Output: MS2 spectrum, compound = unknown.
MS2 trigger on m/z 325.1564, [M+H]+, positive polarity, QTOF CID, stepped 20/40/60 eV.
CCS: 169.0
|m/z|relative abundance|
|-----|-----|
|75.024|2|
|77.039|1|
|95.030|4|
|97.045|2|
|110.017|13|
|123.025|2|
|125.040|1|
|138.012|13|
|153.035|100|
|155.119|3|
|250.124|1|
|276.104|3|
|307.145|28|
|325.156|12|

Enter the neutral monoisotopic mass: 324.1485. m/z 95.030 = C6H4F+. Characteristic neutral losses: H2O (water) to 307.145. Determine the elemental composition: C16H21FN2O4. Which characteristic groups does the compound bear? amide; alcohol; methoxy; benzene ring; piperidine; aryl fluoride. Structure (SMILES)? CNC(=O)CC1(O)CCCN(C(=O)c2c(F)cccc2OC)C1.
